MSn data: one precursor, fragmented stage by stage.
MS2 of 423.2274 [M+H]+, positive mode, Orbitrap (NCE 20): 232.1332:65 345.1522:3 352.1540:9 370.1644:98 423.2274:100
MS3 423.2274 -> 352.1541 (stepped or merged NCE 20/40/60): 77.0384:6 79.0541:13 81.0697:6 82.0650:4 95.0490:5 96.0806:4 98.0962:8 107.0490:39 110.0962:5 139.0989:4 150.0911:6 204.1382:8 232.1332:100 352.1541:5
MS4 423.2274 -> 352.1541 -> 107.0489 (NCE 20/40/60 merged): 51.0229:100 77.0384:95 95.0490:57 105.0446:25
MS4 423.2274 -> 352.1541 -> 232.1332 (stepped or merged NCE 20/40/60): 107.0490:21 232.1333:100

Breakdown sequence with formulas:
C25H31N2O4+ -(C4H9N)-> C21H22NO4+ -(C14H15NO3)-> C7H7O+
C25H31N2O4+ -(C4H9N)-> C21H22NO4+ -(C7H4O2)-> C14H18NO2+
formula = C25H30N2O4
name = 2-PHENOXY-1-(3-{[4-(PYRROLIDINE-1-CARBONYL)PHENOXY]METHYL}PIPERIDIN-1-YL)ETHAN-1-ONE
smiles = O=C(COc1ccccc1)N1CCCC(COc2ccc(C(=O)N3CCCC3)cc2)C1
